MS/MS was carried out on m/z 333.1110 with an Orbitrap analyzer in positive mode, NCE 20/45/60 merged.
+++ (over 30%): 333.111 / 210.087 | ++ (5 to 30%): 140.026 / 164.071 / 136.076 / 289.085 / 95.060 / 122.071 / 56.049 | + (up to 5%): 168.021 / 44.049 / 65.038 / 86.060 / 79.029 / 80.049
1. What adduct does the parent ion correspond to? [M+H]+
2. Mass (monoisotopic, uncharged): 332.1040
3. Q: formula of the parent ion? C16H18ClN4O2+
4. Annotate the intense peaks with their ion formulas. 289.085 C14H14ClN4O+, 168.021 C8H7ClNO+, 140.026 C7H7ClN+, 136.076 C8H10NO+, 122.071 C6H8N3+, 56.049 C3H6N+, 44.049 C2H6N+
5. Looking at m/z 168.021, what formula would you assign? C8H7ClNO+
6. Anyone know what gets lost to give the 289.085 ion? C2H4O
7. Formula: C16H17ClN4O2
8. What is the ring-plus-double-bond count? 10
9. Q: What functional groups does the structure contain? amide, aniline nitrogen, benzene ring, morpholine, aryl chloride
10. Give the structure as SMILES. Cc1ccc(NC(=O)c2ccc(N3CCOCC3)nn2)cc1Cl
